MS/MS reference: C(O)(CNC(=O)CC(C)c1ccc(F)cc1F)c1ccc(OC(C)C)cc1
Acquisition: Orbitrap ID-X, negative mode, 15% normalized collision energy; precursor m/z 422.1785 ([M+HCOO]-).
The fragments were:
44.998/100
178.068/16 <C10H9FNO->
192.084/3
356.169/18
